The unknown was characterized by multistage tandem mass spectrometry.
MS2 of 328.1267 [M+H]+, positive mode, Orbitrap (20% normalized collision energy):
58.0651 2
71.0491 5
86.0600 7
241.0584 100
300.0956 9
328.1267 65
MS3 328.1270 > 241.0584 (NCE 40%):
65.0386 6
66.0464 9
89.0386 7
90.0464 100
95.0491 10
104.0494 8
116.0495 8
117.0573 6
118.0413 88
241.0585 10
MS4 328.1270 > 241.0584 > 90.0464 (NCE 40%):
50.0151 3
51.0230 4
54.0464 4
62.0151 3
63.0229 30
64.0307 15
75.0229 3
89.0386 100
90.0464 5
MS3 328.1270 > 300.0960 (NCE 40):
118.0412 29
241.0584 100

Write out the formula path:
C15H17F3N3O2+ -(C4H9NO)-> C11H8F3N2O+ -(C4H2F3N2O)-> C7H6+
C15H17F3N3O2+ -(C2H4)-> C13H13F3N3O2+
Formula: C15H16F3N3O2
Smiles: FC(F)(F)Cc1noc(-c2cccc(CNC3CCOC3)c2)n1
